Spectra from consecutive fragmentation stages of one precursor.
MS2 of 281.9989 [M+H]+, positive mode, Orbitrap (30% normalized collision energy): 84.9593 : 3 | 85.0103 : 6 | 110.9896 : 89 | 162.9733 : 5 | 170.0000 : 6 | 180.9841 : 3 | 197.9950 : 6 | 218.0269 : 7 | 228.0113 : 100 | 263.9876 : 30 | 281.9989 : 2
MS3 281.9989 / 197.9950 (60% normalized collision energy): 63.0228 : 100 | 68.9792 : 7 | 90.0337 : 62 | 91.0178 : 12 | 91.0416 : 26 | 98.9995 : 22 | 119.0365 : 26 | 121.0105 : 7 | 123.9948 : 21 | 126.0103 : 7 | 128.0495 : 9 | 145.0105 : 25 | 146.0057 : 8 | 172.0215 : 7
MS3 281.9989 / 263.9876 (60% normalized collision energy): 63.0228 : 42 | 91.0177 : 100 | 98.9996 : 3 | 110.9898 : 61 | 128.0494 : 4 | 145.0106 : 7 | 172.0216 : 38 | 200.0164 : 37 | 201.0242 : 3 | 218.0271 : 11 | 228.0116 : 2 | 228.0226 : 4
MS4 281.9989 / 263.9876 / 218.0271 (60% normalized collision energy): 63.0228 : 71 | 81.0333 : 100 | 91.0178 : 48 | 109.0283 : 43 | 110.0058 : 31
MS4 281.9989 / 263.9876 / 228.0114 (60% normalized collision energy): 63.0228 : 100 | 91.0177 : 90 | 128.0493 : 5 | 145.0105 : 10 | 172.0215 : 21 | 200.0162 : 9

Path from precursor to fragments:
C12H9ClNO3S+, minus C4H4S gives C8H5ClNO3+
C12H9ClNO3S+, minus H2O gives C12H7ClNO2S+, minus ClH gives C12H6NO2S+
FORMULA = C12H8ClNO3S
SMILES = O=C(O)c1ccc(Cl)c(NC(=O)c2cccs2)c1
NAME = 4-chloro-3-(thiophene-2-amido)benzoic acid
